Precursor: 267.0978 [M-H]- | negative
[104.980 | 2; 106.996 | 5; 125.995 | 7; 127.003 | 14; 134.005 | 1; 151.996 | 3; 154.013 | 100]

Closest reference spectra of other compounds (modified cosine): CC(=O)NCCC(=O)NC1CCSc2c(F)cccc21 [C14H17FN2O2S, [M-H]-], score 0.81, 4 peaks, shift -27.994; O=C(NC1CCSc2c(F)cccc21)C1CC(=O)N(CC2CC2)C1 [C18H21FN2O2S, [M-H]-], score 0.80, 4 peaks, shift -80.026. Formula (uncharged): C13H17FN2OS. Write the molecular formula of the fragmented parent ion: C13H16FN2OS-. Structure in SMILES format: c1(F)cc(NCC(=O)NCC2CC2)ccc1SC. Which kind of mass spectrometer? Bruker timsTOF Pro 2. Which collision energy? 60 eV. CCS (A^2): 166.9.
